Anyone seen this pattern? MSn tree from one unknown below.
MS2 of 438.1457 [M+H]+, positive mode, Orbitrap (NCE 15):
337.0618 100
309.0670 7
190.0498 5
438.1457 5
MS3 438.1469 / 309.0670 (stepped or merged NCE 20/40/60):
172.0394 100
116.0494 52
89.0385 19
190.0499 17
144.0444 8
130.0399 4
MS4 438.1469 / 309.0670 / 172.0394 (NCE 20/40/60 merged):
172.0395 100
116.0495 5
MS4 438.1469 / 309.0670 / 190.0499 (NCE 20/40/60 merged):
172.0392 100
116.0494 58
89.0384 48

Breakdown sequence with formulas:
C23H21FN3O5+, minus C6H11NO2 gives C17H10FN2O3+
Question: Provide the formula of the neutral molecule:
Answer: C23H20FN3O5
Question: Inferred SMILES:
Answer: O=C(Cn1c(=O)n(-c2ccc(F)cc2)c(=O)c2oc3ccccc3c21)NCC1CCCO1
